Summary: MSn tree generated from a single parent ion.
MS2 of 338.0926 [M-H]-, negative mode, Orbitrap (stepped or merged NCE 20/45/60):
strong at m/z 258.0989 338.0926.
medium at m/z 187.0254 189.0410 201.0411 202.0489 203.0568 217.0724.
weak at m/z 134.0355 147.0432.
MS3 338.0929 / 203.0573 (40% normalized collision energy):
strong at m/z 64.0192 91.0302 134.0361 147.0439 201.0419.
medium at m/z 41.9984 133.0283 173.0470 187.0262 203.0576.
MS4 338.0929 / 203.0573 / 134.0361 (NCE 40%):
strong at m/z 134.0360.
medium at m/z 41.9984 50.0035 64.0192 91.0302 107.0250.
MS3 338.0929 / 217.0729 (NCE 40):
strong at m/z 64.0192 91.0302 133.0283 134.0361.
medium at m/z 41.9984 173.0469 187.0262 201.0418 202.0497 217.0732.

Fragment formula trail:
C13H16N5O4S-, minus C4H9NO2S gives C9H7N4O2-, minus C3H3NO gives C6H4N3O-
C13H16N5O4S-, minus C3H7NO2S gives C10H9N4O2-
Molecular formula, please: C13H17N5O4S
Give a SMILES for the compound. CC1CN(C(=O)c2cnc3[nH]c(=O)[nH]c3c2)CCN1S(C)(=O)=O
